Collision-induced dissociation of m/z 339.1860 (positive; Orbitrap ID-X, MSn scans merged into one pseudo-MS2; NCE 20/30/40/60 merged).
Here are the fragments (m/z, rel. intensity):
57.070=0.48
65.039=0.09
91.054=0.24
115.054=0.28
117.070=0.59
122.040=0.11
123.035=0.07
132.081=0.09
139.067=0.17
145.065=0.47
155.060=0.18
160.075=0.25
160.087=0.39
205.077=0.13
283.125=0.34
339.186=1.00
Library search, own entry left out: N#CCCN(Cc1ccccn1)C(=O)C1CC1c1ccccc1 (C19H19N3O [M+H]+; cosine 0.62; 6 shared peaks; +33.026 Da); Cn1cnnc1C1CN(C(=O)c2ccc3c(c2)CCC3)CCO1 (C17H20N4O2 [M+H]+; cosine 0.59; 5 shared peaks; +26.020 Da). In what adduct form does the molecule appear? [M+H]+. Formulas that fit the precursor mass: C21H23FN2O (-2.1 ppm), C17H32Cl2O2 (+2.3 ppm), C8H22F4N8O2 (-4.3 ppm), C14H28FN2O4P (+4.9 ppm); 19 CHNOPSFCl formulas within 5 ppm. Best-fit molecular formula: C21H23FN2O. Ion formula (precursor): C21H24FN2O+. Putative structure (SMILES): CC(C)(C)c1ccc(C2CC2C(=O)NN=Cc2cccc(F)c2)cc1.
